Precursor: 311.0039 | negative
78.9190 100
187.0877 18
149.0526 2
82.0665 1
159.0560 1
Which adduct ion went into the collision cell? [M-H]-. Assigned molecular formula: C12H13BrN2O3. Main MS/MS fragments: 187.0877 C11H11N2O-, 78.9190 Br-. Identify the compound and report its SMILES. O=C(O)C1CCCCN1C(=O)c1ccc(Br)cn1. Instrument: Bruker timsTOF Pro 2. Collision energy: 40 eV. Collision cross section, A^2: 175.6.
